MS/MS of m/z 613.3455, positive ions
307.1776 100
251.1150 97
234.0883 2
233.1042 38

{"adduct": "[2M+H]+", "neutral_mass": "306.1692", "formula": "C15H22N4O3", "fragments": "307.1776 C15H23N4O3+; 251.1150 C11H15N4O3+; 233.1042 C11H13N4O2+", "smiles": "COc1cc(C(=O)NCC2CC(=O)N(C(C)(C)C)C2)ncn1", "instrument": "Bruker timsTOF Pro 2", "collision_energy": "20/40/60 eV combined", "ccs": "241.0"}
